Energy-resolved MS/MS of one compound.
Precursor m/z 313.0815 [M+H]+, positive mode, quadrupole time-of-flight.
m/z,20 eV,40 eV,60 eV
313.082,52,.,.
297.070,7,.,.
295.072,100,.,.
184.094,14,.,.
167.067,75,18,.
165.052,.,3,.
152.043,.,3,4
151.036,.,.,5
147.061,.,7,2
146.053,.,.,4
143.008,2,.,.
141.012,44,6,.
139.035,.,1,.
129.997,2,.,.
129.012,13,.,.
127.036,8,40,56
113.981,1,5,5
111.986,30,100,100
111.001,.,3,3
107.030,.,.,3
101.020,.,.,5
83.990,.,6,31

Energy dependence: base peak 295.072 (C14H13F2N2OS+) at low CE -> 111.986 (C4H2NOS+) at high CE.
{"fragments": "295.072 C14H13F2N2OS+, 184.094 C10H12F2N+, 167.067 C10H9F2+, 127.036 C7H5F2+, 111.986 C4H2NOS+, 83.990 C3H2NS+", "formula": "C14H14F2N2O2S", "smiles": "O=C(NCC(CO)Cc1ccc(F)c(F)c1)c1cscn1"}
